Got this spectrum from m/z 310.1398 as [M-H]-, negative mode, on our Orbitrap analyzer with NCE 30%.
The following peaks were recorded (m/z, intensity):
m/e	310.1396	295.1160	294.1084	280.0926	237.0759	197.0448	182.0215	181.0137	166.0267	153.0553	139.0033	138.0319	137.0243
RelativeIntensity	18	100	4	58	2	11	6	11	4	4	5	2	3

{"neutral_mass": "311.1481", "precursor_ion": "C14H20N3O5-", "fragments": "295.1160 C13H17N3O5-; 280.0926 C12H14N3O5-; 197.0448 C9H9O5-; 181.0137 C8H5O5-; 153.0553 C8H9O3-", "neutral_losses": "CH3 (a methyl radical) to 295.1160", "formula": "C14H21N3O5", "rdbe": "6", "class": "Benzoic acids and derivatives", "np_class": "Shikimates and Phenylpropanoids / Phenolic acids (C6-C1)", "groups": "ester; phenol; methoxy; guanidine; benzene ring", "smiles": "COc1cc(C(=O)OCCCCN=C(N)N)cc(OC)c1O", "name": "Leonurine", "main_genus": "Leonurus"}
